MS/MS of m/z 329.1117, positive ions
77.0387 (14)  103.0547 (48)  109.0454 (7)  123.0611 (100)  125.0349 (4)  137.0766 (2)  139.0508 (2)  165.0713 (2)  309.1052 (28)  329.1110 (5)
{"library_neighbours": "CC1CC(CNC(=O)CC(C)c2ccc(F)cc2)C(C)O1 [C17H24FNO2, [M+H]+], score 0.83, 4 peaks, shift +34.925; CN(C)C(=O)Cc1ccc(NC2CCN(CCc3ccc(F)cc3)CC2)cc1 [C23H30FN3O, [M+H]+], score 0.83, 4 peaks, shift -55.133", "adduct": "[M+H]+", "formula": "C15H15F3N2O3", "groups": "amide; benzene ring; aryl fluoride", "smiles": "Cc1onc(OC(F)F)c1NC(=O)CC(C)c1ccccc1F", "instrument": "Bruker timsTOF Pro 2", "collision_energy": "stepped 20/40/60 eV", "ccs": "167.1"}
